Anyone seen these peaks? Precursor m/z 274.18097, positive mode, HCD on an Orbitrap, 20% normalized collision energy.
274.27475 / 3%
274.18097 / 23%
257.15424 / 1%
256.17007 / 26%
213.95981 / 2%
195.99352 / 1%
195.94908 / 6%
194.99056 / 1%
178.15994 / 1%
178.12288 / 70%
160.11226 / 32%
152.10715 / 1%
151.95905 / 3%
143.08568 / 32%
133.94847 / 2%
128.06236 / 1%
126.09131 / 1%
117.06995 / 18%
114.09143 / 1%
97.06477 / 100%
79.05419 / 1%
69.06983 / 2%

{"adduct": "[M+H]+", "neutral_mass": "273.1729", "candidate_formulas": "C10H23N7S (+0.5 ppm), C14H24FNO3 (-1.2 ppm), C17H23NO2 (+3.0 ppm), C7H21F2N7O2 (+4.4 ppm)", "formula": "C17H23NO2", "fragments": "178.12288 C11H16NO+; 160.11226 C11H14N+; 97.06477 C6H9O+", "smiles": "CC1(C)CC1C(=O)NCC1CCC(c2ccccc2)O1"}
